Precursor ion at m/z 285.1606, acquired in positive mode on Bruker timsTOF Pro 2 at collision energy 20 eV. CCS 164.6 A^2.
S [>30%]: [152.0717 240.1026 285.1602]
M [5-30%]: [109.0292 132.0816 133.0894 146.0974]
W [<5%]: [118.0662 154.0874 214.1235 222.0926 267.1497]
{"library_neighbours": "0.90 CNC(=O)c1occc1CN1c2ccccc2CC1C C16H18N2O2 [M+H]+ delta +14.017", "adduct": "[M+H]+", "candidate_formulas": "C10H20N8S (+0.6 ppm), C9H22ClFN6O (+2.0 ppm), C17H20N2O2 (+3.0 ppm), C7H21FN8OS (-3.5 ppm), C13H26ClFO3 (-7.5 ppm); 22 CHNOPSFCl formulas within 10 ppm", "formula": "C17H20N2O2", "fragments": "240.1026 C15H14NO2+; 152.0717 C8H10NO2+; 133.0894 C9H11N+; 132.0816 C9H10N+; 109.0292 C6H5O2+", "smiles": "C(C)NC(=O)c1ccoc1CN1c2ccccc2CC1C", "name": "N-ethyl-2-[(2-methyl-2,3-dihydro-1H-indol-1-yl)methyl]furan-3-carboxamide"}
